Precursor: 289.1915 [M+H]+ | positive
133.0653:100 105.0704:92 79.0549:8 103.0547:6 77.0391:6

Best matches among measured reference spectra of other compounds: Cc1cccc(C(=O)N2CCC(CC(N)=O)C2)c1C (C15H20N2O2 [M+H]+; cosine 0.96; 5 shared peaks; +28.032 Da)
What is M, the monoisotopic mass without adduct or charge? 288.1838
Formulas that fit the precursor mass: C17H24N2O2 (+1.5 ppm), C14H25FN2O3 (-2.4 ppm), C16H29ClO2 (-4.8 ppm), C10H21FN8O (+6.9 ppm); 9 CHNOPSFCl formulas within 10 ppm
Which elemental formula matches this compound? C17H24N2O2
How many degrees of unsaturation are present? 7
Canonical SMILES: Cc1cccc(C)c1C(=O)N1CCCC(CC(N)=O)CC1
Which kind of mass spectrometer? Bruker timsTOF Pro 2
Which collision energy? 40 eV
CCS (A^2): 167.0
